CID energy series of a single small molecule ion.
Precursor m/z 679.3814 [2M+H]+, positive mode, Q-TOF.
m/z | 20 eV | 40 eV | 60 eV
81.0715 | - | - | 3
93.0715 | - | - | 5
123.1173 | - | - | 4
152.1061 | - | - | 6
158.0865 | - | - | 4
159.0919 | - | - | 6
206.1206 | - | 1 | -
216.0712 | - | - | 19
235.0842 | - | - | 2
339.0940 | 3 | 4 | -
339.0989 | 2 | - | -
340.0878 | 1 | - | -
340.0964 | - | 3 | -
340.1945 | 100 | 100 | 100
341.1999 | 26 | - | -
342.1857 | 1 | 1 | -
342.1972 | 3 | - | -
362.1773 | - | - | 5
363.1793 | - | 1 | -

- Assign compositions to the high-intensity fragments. 340.1945 C18H30NO3S+
- Best-fit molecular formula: C18H29NO3S
- Annotated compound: 7-(2,2-dicyclobutylacetyl)-2lambda6-thia-7-azaspiro[4.5]decane-2,2-dione
- Annotation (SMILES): O=C(C(C1CCC1)C1CCC1)N1CCCC2(CCS(=O)(=O)C2)C1
